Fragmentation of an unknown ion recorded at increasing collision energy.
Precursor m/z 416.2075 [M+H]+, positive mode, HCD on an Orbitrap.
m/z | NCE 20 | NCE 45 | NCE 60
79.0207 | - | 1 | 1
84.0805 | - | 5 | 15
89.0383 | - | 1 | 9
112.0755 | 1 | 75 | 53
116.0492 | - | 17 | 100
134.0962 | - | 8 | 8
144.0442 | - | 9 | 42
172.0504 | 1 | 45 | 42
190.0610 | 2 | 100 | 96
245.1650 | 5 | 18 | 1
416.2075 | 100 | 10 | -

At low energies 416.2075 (C24H26N5O2+) dominates the spectrum; 116.0492 (C8H6N+) does so at high energies.
Question: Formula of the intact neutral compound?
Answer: C24H25N5O2
Question: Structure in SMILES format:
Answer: CC1Cc2ccccc2N1C(=O)C1CCN(C(=O)c2cc(-c3ccncc3)n[nH]2)CC1
Question: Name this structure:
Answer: 2-METHYL-1-{1-[5-(PYRIDIN-4-YL)-1H-PYRAZOLE-3-CARBONYL]PIPERIDINE-4-CARBONYL}-2,3-DIHYDRO-1H-INDOLE
